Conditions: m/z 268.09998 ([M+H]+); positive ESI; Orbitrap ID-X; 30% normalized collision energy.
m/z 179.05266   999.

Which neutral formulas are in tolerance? C11H19F2NS2 (0.0 ppm), C13H17NO3S (-0.8 ppm), C11H11F2N5O (-1.7 ppm), C10H15F2NO5 (+3.3 ppm), C13H15ClFN3 (-4.3 ppm); 8 CHNOPSFCl formulas within 5 ppm. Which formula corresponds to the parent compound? C13H17NO3S. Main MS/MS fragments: 179.05266 C10H11OS+. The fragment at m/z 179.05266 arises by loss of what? C3H7NO2. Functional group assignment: carboxylic acid; amide; thiophene. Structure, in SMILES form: O=C(O)CCNC(=O)c1cc2c(s1)CCCCC2.
